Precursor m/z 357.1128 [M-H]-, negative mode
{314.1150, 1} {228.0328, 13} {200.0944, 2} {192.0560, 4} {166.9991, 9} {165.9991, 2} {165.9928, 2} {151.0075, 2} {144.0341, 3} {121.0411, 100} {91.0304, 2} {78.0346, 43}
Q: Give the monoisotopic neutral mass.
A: 358.1197
Q: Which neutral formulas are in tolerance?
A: C18H19ClN4O2 (+1.2 ppm), C23H18O4 (-1.2 ppm), C16H15F5N4 (-4.5 ppm), C11H16ClFN10O (+5.5 ppm); 94 CHNOPSFCl formulas within 10 ppm
Q: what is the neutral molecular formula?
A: C18H19ClN4O2
Q: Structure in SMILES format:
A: NC(=O)c1ccc(C(=O)Nc2cc(Cl)ccc2N2CCCCC2)cn1
Q: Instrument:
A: Bruker timsTOF Pro 2
Q: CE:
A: 60 eV
Q: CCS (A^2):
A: 187.3
